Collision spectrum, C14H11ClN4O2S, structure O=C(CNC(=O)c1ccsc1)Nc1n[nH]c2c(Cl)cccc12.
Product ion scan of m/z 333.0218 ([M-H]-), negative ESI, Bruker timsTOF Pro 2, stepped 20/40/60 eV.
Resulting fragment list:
mz,intensity,formula
122.007,6,C6H4NS-
130.041,12,C7H4N3-
138.001,3,C6H4NOS-
165.997,46,C7H4NO2S-
166.018,99,C7H5ClN3-
191.997,4,C8H3ClN3O-
333.022,100,C14H10ClN4O2S-
